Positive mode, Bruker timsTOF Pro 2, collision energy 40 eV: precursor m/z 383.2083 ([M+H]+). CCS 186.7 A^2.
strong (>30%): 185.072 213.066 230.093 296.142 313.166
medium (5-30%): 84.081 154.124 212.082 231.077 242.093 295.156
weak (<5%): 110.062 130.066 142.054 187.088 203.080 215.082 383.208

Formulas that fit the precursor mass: C21H26N4O3 (+1.4 ppm), C18H30ClF3N2O (+3.0 ppm), C21H26F4N2 (-5.7 ppm), C11H27ClF4N8 (+7.0 ppm), C18H36Cl2N2S (+8.9 ppm); 61 CHNOPSFCl formulas within 10 ppm. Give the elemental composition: C21H26N4O3. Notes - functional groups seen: amide, benzene ring, piperidine. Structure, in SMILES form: Cc1cc(=O)c(C(=O)N2CCCC(NC(=O)C(C)C)C2)nn1-c1ccccc1.
